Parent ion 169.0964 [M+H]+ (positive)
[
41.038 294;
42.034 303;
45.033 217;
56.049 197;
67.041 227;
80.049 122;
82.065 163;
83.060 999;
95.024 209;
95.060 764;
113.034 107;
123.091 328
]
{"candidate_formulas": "C8H12N2O2 (-4.5 ppm)", "formula": "C8H12N2O2", "precursor_ion": "C8H13N2O2+", "rdbe": "4", "groups": "carboxylic acid, pyrazole", "smiles": "C(CC)(C(=O)O)n1nccc1C", "name": "2-(5-methyl-1H-pyrazol-1-yl)butanoic acid", "instrument": "Orbitrap ID-X", "collision_energy": "NCE 60%"}
